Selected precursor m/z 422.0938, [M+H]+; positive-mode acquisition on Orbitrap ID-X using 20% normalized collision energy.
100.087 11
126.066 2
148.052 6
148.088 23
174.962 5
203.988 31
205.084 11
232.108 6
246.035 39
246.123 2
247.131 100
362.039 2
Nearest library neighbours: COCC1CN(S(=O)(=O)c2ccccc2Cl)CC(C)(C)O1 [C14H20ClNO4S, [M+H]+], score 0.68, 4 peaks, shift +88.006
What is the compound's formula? C19H20ClN3O4S
Which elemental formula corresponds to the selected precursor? C19H21ClN3O4S+
Assign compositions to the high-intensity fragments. 246.035 C10H13ClNO2S+, 232.108 C12H14N3O2+, 205.084 C10H11N3O2+, 203.988 C7H7ClNO2S+, 174.962 C6H4ClO2S+
Ring/double-bond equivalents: 11
Structure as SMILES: Clc1ccc(S(=O)(=O)N(Cc2nc(-c3ccc(OC)cc3)no2)C(C)C)cc1
